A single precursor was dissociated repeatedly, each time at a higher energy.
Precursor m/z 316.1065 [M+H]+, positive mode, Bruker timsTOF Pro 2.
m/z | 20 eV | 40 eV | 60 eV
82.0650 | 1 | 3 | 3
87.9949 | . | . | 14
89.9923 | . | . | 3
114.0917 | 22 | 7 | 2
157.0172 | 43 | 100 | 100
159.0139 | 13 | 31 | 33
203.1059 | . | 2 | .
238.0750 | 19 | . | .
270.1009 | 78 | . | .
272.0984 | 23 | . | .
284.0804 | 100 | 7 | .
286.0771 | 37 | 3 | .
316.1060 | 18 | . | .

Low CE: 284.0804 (C12H15ClN3O3+) most intense. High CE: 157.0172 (C6H6ClN2O+) most intense.
Formula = C13H18ClN3O4
Smiles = C(=O)(O)C1(COC)CCCN1C(=O)c1nn(C)c(C)c1Cl
Name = 1-(4-chloro-1,5-dimethyl-1H-pyrazole-3-carbonyl)-2-(methoxymethyl)pyrrolidine-2-carboxylic acid
